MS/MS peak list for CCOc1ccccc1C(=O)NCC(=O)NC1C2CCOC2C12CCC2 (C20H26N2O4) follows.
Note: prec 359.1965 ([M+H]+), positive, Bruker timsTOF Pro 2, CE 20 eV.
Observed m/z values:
MAJOR: 149.060 206.082
MODERATE: 121.065 154.123 178.087 359.197
MINOR: 137.097
CCS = 190.0
